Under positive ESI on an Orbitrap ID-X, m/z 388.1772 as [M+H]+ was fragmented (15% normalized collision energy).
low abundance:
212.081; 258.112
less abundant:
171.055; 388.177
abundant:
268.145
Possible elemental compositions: C22H21N5O2 (+1.0 ppm), C12H30N5O5PS (-1.6 ppm), C18H30Cl2F3N (-2.1 ppm), C12H28ClFN7O2P (-4.0 ppm); 41 CHNOPSFCl formulas within 5 ppm
Give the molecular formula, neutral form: C22H21N5O2
Structure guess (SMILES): N#Cc1ccnc(OCC2CCCN(C(=O)c3cccc(-n4cccn4)c3)C2)c1
